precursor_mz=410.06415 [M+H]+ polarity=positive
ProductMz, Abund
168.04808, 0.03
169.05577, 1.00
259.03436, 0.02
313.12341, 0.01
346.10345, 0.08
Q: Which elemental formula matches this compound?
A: C17H16FN3O4S2
Q: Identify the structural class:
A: Isoquinolones and derivatives
Q: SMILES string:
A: O=c1[nH]ccc2cc(F)c(NS(=O)(=O)c3ccc(N4CCC(O)C4)s3)cc12
Q: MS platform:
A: Orbitrap ID-X
Q: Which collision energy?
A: NCE 20%
